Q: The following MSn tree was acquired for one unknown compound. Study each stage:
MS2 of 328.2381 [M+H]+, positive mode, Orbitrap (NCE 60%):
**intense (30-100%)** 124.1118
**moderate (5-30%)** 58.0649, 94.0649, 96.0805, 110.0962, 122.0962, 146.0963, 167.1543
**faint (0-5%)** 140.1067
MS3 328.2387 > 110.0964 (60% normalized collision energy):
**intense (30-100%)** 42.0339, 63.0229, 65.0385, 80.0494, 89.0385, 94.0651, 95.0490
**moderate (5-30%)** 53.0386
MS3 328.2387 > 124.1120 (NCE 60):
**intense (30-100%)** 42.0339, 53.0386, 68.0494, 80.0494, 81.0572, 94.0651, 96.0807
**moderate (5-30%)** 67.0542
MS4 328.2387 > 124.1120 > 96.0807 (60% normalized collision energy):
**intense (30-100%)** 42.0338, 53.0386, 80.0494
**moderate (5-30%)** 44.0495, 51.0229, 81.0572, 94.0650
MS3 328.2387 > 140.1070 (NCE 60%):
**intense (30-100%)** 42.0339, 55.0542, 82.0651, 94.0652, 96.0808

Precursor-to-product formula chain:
C20H30N3O+ -(C13H18N2O)-> C7H12N+
C20H30N3O+ -(C12H16N2O)-> C8H14N+ -(C2H4)-> C6H10N+
C20H30N3O+ -(C12H16N2)-> C8H14NO+
1. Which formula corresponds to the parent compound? C20H29N3O
2. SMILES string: CN1CCCC2(CCN(CC(=O)Nc3ccc4c(c3)CCC4)C2)C1
